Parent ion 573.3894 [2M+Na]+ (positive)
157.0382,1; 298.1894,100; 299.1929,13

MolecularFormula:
C16H25N3O
Which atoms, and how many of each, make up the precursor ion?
C32H50N6NaO2+
Degree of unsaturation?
6
Propose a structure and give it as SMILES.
CC(C)(C)CC1CCCN1C(=O)NCc1ccccn1
Instrument:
Bruker timsTOF Pro 2
Which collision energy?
20 eV
CCS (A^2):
241.4
